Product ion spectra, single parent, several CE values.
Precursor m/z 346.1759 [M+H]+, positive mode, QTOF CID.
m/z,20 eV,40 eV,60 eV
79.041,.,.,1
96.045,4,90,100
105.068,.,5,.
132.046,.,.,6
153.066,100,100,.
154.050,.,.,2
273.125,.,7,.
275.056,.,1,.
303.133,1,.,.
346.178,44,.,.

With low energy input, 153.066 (C7H9N2O2+) is the prominent product ion; with high energy input, 96.045 (C5H6NO+) is.
Fragments: 153.066 C7H9N2O2+; 96.045 C5H6NO+
Formula: C18H23N3O4
Smiles: COc1cccc(C2CN(Cc3cn(C)c(=O)n(C)c3=O)CCO2)c1
Name: 5-{[2-(3-methoxyphenyl)morpholin-4-yl]methyl}-1,3-dimethyl-1,2,3,4-tetrahydropyrimidine-2,4-dione
